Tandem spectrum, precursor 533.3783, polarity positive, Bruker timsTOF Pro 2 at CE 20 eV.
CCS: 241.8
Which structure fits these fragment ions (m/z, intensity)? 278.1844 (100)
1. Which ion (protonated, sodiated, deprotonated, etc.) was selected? [2M+Na]+
2. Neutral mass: 255.1947
3. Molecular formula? C13H25N3O2
4. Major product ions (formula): 278.1844 C13H25N3NaO2+
